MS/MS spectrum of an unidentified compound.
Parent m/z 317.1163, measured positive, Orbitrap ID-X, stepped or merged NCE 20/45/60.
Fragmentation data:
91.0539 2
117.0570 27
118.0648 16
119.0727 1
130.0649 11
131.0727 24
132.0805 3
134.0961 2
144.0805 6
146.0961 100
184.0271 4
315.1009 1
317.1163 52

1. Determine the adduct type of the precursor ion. [M+H]+
2. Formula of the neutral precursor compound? C16H17ClN4O
3. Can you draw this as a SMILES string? NC(=O)c1cnc(N2CCC(c3ccccn3)CC2)c(Cl)c1
